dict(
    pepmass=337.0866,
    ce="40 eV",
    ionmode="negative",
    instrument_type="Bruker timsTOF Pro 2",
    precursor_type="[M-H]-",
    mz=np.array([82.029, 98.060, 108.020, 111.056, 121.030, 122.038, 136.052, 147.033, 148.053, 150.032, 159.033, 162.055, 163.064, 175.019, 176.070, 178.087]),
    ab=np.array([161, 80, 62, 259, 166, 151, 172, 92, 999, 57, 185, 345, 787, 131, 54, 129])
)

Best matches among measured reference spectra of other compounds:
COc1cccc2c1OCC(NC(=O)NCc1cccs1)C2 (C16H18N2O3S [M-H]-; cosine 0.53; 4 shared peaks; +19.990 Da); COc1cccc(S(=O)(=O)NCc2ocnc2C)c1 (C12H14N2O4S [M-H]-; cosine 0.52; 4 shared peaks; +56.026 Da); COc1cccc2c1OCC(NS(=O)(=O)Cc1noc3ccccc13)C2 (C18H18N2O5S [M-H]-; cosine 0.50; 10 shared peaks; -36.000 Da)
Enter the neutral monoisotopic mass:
338.0936
Formulas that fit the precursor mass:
C10H17Cl2FN8 (+0.4 ppm), C15H18N2O5S (+0.7 ppm), C15H15F5O3 (-0.8 ppm); 95 CHNOPSFCl formulas within 10 ppm
Give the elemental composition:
C15H18N2O5S
What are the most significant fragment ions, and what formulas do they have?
163.064 C9H9NO2-, 162.055 C9H8NO2-, 148.053 C9H8O2-, 136.052 C8H8O2-, 121.030 C7H5O2-
Give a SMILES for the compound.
COc1cccc2c1OCC(NS(=O)(=O)Cc1nocc1C)C2
